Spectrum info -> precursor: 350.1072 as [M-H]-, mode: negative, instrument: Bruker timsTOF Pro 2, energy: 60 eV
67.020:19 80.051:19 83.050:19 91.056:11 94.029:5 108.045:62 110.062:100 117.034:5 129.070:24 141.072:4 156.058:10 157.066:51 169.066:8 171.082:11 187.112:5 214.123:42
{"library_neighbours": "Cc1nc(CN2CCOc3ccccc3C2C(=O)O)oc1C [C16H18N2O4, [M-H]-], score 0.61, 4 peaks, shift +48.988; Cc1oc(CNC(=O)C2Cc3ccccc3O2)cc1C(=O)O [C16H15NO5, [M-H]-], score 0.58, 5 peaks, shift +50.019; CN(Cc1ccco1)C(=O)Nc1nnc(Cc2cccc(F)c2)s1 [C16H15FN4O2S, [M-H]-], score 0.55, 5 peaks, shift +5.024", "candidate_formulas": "C17H21NO5S (+1.2 ppm), C11H24Cl2FN3O4 (+4.8 ppm), C12H21F4NO4S (+4.9 ppm), C13H15ClFN9 (+6.2 ppm); 79 CHNOPSFCl formulas within 10 ppm", "formula": "C17H21NO5S", "fragments": "214.123 C14H16NO-; 157.066 C11H9O-; 129.070 C10H9-; 110.062 C6H8NO-; 108.045 C6H6NO-", "groups": "carboxylic acid, amide, sulfone, benzene ring", "smiles": "O=C(O)C1CS(=O)(=O)CCN1C(=O)CC1CC(c2ccccc2)C1"}
